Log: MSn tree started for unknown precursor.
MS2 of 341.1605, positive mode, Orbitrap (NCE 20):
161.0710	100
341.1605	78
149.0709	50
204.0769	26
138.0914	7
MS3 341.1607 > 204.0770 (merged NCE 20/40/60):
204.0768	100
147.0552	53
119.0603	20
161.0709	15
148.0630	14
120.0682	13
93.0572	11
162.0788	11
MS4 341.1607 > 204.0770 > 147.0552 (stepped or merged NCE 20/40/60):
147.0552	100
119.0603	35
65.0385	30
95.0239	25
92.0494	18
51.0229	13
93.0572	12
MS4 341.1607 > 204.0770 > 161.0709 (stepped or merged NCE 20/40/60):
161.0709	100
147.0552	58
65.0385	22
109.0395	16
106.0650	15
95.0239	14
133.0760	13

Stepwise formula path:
C18H21N4O3+ -(C8H11NO)-> C10H10N3O2+ -(C2H3NO)-> C8H7N2O+
C18H21N4O3+ -(C8H11NO)-> C10H10N3O2+ -(CHNO)-> C9H9N2O+
ADDUCT: [M+H]+
FORMULA: C18H20N4O3
SMILES: O=C(NCc1ccc(-c2ccnn2C)o1)Nc1ccccc1OCC
